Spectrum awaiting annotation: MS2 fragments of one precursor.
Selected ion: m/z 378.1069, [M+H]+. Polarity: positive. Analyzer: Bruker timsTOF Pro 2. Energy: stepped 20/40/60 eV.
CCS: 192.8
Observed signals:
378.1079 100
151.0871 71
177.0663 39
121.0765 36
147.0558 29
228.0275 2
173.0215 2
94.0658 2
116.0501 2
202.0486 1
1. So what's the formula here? C18H14F3N3O3
2. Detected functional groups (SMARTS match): amide; benzene ring; pyridine; indole; trifluoromethyl
3. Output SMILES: O=C(Nc1cnc2c(c1)COCC2)c1cc2c(OC(F)(F)F)cccc2[nH]1
